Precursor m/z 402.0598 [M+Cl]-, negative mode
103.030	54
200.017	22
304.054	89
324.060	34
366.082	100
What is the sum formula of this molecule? C18H14FN5OS. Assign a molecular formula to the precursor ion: C18H14ClFN5OS-. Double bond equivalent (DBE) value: 14. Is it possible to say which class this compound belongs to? Anilides. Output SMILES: CC1(c2cc(NC(=O)c3ccc(C#N)cn3)ccc2F)C=CSC(N)=N1. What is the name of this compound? Atabecestat. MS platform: Orbitrap ID-X, MSn scans merged into one pseudo-MS2. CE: stepped or merged NCE 15/20/40/60.
